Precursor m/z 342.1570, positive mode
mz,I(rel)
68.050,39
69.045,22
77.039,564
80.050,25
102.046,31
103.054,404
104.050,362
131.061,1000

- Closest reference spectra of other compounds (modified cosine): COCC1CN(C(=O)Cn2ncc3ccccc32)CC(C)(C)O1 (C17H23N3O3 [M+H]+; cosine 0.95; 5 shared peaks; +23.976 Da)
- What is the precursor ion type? [M+H]+
- Based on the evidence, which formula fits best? C17H19N5O3
- Indicative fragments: 77.039 = phenyl
- Deduced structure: COC1CC(c2nc(C)no2)N(C(=O)Cn2ncc3ccccc32)C1
- Instrument: Bruker timsTOF Pro 2
- Energy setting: 60 eV
- CCS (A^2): 180.4
